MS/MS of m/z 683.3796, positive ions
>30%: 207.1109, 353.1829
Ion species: [2M+Na]+. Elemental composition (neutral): C19H26N2O3. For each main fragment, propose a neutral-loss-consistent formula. 353.1829 C19H26N2NaO3+; 207.1109 C9H16N2NaO2+. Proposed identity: N-(6,7-dimethyl-2,3-dihydro-1-benzofuran-3-yl)-1-acetamidocyclohexane-1-carboxamide. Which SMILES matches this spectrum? C1CCCCC1(NC(C)=O)C(=O)NC1COc2c1ccc(C)c2C. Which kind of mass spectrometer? Bruker timsTOF Pro 2. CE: 60 eV. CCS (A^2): 267.4.
